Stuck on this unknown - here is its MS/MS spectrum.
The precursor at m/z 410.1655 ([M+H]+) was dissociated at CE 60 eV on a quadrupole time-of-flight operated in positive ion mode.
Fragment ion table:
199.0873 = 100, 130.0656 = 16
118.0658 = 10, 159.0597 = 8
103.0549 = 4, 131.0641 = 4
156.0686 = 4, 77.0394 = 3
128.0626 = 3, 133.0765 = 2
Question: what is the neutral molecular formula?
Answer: C21H23N5O2S
Question: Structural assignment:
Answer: Cc1nn(-c2ccccc2)c(C)c1C(=O)N1CCCC(C(=O)Nc2nccs2)C1
Question: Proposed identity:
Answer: 1-(3,5-dimethyl-1-phenyl-1H-pyrazole-4-carbonyl)-N-(1,3-thiazol-2-yl)piperidine-3-carboxamide
